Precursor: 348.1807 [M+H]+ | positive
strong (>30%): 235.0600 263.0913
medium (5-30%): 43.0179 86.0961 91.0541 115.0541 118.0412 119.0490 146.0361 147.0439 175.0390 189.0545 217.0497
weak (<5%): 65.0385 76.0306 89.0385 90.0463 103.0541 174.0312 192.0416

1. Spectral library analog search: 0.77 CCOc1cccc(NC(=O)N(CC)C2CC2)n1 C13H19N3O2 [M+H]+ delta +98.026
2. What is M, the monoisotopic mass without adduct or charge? 347.1733
3. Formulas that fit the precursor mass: C19H25NO5 (+0.4 ppm), C14H28F3NO3S (-2.2 ppm), C16H26FNO6 (-2.9 ppm), C14H25F4NO4 (+4.2 ppm); 22 CHNOPSFCl formulas within 5 ppm
4. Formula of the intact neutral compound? C19H25NO5
5. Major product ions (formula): 263.0913 C14H15O5+; 235.0600 C12H11O5+; 189.0545 C11H9O3+
6. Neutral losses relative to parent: C5H11N (piperidine) to 263.0913
7. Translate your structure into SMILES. CCOC(=O)c1c(C)oc2c(CN3CCCCC3)cc(OC)c(O)c12
8. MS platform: Orbitrap ID-X, MSn scans merged into one pseudo-MS2
9. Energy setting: stepped or merged NCE 15/20/40/60
